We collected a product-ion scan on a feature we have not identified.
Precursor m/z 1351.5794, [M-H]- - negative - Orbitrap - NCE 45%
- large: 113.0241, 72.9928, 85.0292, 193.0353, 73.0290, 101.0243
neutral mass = 1352.5885
precursor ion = C62H95O32-
formula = C62H96O32
groups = carboxylic acid, ester, alcohol, glycoside
smiles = CC(=O)OC1C(C)OC(OC(=O)C23CCC4(C)C(=CCC5C6(C)CC(O)C(OC7OC(C(=O)O)C(O)C(O)C7O)C(C)(C(=O)O)C6CCC54C)C2CC(C)(C)CC3O)C(OC2OC(C)C(O)C(OC3OC(CO)C(O)C(O)C3O)C2O)C1OC1OC(CO)C(O)C(O)C1O
